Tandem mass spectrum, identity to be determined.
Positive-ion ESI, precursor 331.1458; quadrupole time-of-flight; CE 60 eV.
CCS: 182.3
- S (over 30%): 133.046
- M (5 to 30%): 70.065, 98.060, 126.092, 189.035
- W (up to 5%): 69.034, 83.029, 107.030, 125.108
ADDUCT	[M+H]+
FORMULA	C18H19FN2O3
SMILES	O=C(NCCCN1CCCC1=O)c1ccc(-c2ccc(F)cc2)o1
